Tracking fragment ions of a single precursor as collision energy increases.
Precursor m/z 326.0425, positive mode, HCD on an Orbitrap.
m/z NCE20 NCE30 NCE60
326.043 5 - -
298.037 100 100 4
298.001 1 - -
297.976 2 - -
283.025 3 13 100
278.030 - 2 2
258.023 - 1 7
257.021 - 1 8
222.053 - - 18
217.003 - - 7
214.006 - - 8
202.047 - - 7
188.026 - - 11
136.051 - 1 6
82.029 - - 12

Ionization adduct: [M+H]+
What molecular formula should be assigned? C13H7ClF3N5
Report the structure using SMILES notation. FC(F)(F)c1cc(-c2cncc(-c3nn[nH]n3)c2)ccc1Cl
